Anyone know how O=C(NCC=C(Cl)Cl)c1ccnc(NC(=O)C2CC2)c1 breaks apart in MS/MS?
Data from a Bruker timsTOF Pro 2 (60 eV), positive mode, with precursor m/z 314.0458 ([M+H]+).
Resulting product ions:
+++ over 30% | 94.0532 108.9613 120.0561
++ 5 to 30% | 78.0346 82.9457 93.0454 103.0294 111.9952 119.0611 121.0395 129.0221 129.0449 138.0667 146.0717 150.0663 174.0674
CCS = 178.8
